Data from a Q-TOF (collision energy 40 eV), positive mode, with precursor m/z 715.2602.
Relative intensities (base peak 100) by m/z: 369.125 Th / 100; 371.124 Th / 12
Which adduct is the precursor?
[2M+Na]+
So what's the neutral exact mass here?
346.1351
What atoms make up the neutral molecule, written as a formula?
C18H22N2O3S
